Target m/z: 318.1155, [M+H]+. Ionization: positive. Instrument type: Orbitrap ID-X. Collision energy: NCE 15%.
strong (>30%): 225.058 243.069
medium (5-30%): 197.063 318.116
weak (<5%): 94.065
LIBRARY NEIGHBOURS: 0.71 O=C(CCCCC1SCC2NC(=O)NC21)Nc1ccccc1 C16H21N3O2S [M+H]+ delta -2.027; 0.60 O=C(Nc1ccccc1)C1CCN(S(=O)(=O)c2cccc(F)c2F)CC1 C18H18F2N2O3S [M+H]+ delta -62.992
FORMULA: C17H19NO3S
NAME: N-phenyl-4-tosylbutanamide
SMILES: Cc1ccc(S(=O)(=O)CCCC(=O)Nc2ccccc2)cc1
